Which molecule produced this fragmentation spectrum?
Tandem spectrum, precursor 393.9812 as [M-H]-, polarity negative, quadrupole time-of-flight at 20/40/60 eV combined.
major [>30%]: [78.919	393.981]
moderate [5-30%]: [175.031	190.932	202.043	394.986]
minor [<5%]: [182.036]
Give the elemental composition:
C16H9BrF3N3O
Which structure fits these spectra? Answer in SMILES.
O=C(Nc1cnn(-c2ccccc2F)c1)c1cc(F)c(F)cc1Br
What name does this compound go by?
2-bromo-4,5-difluoro-N-[1-(2-fluorophenyl)-1H-pyrazol-4-yl]benzamide
